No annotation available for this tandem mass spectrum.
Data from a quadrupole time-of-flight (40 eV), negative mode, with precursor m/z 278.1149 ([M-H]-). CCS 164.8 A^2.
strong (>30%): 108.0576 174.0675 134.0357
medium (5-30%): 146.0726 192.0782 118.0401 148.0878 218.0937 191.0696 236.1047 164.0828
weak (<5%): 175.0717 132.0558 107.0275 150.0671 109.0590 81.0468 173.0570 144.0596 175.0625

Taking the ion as [M-H]-, the neutral mass is 278.1149 + 1.0073 = 279.1222 Da.
Within 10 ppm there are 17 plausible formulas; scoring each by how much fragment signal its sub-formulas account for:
C13H17N3O4 +1.0 ppm, 99%
C12H20F2NO2P +7.9 ppm, 92%
C11H14FN7O -7.9 ppm, 99%
C13H17F4NO -8.8 ppm, 92%
Candidate C13H17N3O4 preferred (+1.0 ppm, RDBE 7); candidates such as C11H14FN7O achieve the same coverage only with more heteroatom kinds.
Identify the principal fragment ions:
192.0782 C9H10N3O2-, loss of C4H6O2
174.0675 C9H8N3O-, loss of C4H8O3
148.0878 C8H10N3-, loss of C5H6O4
146.0726 C8H8N3-, loss of C5H8O4
134.0357 C6H4N3O-, loss of C7H12O3
118.0401 C6H4N3-, loss of C7H12O4
108.0576 C5H6N3-, loss of C8H10O4
These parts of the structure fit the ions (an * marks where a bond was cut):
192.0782 *C(*)C(=O)Nc1cccnc1NC(C)=O
108.0576 *Nc1cccnc1N*
Structure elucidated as CC(=O)Nc1ncccc1NC(=O)C1OCCOC1C; its formula is C13H17N3O4.
